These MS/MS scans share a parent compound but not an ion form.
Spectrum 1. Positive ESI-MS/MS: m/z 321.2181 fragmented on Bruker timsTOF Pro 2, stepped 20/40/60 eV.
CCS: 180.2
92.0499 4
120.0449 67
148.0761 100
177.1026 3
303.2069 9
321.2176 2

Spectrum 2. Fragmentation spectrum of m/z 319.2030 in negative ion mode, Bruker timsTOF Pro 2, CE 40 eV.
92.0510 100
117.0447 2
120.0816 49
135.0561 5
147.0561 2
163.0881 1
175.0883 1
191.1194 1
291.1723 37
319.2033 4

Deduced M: 320.2108 from 321.2181 as [M+H]+, 320.2103 from 319.2030 as [M-H]-.
{"formula": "C18H28N2O3", "fragments": "from the [M+H]+ precursor, 303.2069 C18H27N2O2+, 177.1026 C10H13N2O+, 148.0761 C9H10NO+, 120.0449 C7H6NO+, 92.0499 C6H6N+", "name": "2-cyclobutyl-N-[2-(4-hydroxyoxan-4-yl)-2-methylpropyl]-1H-pyrrole-3-carboxamide", "smiles": "CC(C)(CNC(=O)c1cc[nH]c1C1CCC1)C1(O)CCOCC1"}
